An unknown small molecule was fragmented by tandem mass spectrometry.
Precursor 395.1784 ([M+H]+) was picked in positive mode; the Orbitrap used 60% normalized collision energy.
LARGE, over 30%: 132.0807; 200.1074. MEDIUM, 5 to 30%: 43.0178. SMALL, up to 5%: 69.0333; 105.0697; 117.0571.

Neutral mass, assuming [M+H]+: 395.1784 - 1.0073 = 394.1711 Da.
Of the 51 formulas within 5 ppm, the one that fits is C23H26N2O2S (-1.0 ppm, RDBE 12).
Fragment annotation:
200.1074 C13H14NO+, loss of C10H13NOS
132.0807 C9H10N+, loss of C14H17NO2S
43.0178 C2H3O+, loss of C21H24N2OS
Fragment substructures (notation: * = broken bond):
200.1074 *Cc1nc(-c2ccc(CC)cc2)oc1C
Identity: iCRT3, C23H26N2O2S, structure C(=O)(CSCc1nc(-c2ccc(CC)cc2)oc1C)NCCc1ccccc1.
